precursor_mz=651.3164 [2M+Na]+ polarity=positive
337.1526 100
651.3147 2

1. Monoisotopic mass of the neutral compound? 314.1630
2. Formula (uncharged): C18H22N2O3
3. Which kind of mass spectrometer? Bruker timsTOF Pro 2
4. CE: 20 eV
5. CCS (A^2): 257.8
